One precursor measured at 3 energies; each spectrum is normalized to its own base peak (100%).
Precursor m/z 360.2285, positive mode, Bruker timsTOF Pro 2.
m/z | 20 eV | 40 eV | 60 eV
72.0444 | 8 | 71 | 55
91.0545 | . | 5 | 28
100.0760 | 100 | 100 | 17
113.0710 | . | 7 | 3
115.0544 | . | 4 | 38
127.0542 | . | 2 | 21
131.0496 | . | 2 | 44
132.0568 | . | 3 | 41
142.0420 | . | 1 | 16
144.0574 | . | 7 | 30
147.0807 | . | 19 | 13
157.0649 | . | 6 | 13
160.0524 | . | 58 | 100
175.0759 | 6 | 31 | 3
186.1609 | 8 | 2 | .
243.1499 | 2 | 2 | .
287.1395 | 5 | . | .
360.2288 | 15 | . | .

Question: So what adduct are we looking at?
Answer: [M+H]+
Question: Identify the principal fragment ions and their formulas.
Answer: 175.0759 C11H11O2+, 157.0649 C11H9O+, 147.0807 C10H11O+, 144.0574 C8H6N3+, 131.0496 C9H7O+, 127.0542 C10H7+, 115.0544 C9H7+, 100.0760 C5H10NO+
Question: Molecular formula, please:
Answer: C20H29N3O3
Question: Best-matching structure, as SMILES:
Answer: CCN(CC)C(=O)N1CCN(C(=O)C2CC2c2cccc(OC)c2)CC1
